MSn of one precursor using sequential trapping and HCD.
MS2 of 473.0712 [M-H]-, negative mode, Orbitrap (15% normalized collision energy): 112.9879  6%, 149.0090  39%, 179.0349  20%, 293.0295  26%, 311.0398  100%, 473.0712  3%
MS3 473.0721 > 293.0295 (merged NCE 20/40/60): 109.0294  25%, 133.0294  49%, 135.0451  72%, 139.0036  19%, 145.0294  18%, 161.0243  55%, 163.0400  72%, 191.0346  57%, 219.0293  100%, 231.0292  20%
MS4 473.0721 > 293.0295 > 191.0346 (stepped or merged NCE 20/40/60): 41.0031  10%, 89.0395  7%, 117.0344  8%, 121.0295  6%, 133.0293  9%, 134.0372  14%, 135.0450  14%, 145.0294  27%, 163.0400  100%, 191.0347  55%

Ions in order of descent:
C22H17O12- -(C9H8O4)-> C13H9O8- -(C3H2O4)-> C10H7O4-
Formula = C22H18O12
Class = Tetracarboxylic acids and derivatives
Smiles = O=C(C=Cc1ccc(O)c(O)c1)OC(C(=O)O)C(OC(=O)C=Cc1ccc(O)c(O)c1)C(=O)O
Name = Chicoric acid
